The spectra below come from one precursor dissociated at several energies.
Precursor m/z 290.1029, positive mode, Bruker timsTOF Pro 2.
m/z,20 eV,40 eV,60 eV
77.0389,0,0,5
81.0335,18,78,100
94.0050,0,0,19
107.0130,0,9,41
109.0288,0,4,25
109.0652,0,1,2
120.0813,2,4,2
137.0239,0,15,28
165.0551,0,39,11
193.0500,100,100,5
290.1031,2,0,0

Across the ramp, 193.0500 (C10H9O4+) is the base peak at the low end and 81.0335 (C5H5O+) at the high end.
Which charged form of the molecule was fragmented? [M+H]+
Key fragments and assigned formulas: 193.0500 C10H9O4+; 165.0551 C9H9O3+; 137.0239 C7H5O3+; 109.0288 C6H5O2+; 107.0130 C6H3O2+; 81.0335 C5H5O+
Deduce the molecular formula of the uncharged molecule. C15H15NO5
Structural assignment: COc1cc(C(=O)NCc2ccco2)cc2c1OCCO2
Identify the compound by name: N-[(furan-2-yl)methyl]-8-methoxy-2,3-dihydro-1,4-benzodioxine-6-carboxamide
